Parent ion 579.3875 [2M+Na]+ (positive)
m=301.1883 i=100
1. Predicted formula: C16H26N2O2
2. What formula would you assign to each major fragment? 301.1883 C16H26N2NaO2+
3. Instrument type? Bruker timsTOF Pro 2
4. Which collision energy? 40 eV
5. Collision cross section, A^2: 255.9
